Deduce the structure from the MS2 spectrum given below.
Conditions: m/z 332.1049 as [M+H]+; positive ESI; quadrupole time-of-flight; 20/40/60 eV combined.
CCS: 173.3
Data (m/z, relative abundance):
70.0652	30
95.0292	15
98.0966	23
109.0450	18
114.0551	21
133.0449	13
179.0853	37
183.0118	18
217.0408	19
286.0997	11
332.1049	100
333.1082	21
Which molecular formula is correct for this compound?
C16H14FN3O4
What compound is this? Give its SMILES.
O=C(O)C1CCCN1C(=O)c1ccc(=O)n(-c2ccc(F)cc2)n1
